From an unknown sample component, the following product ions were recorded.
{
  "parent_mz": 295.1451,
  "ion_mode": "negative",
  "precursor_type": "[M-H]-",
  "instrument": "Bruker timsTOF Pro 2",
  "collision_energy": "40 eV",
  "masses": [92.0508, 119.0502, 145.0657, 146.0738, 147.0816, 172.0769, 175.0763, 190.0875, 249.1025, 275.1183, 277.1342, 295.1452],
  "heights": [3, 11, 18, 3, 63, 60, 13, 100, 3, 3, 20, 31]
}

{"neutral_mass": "296.1525", "precursor_ion": "C18H19N2O2-", "fragments": "277.1342 C18H17N2O-; 190.0875 C11H12NO2-; 172.0769 C11H10NO-; 147.0816 C10H11O-; 145.0657 C10H9O-", "neutral_losses": "H2O (water) to 277.1342", "formula": "C18H20N2O2", "rdbe": "10", "groups": "amide, phenol, benzene ring, pyridine", "smiles": "c1cc2c(c(O)c1C(=O)NCc1ccncc1C)CCCC2"}
